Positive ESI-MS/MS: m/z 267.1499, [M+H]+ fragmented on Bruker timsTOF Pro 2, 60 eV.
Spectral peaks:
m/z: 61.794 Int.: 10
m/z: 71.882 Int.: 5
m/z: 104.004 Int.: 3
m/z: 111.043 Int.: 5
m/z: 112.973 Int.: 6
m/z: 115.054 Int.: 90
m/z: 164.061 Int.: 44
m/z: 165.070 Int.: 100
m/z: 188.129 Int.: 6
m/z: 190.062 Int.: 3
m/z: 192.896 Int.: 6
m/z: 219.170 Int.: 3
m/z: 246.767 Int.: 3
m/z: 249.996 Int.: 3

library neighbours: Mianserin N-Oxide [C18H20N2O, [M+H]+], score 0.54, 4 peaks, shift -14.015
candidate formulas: C17H18N2O (+2.7 ppm), C15H23O2P (-3.5 ppm), C7H19FN8S (-4.2 ppm); 14 CHNOPSFCl formulas within 10 ppm
formula: C17H18N2O
fragments: 165.070 C13H9+; 164.061 C13H8+
smiles: CC(N)C(=O)N(C)C1c2ccccc2-c2ccccc21
